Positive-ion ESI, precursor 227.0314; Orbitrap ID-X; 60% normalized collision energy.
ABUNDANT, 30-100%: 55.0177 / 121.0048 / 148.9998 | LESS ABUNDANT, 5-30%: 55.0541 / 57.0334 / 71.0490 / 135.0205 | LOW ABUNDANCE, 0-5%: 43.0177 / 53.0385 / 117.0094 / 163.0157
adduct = [M+H]+
formula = C6H11O7P
class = Dicarboxylic acids and derivatives
smiles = OC(=O)CCC(CP(=O)(O)O)C(=O)O
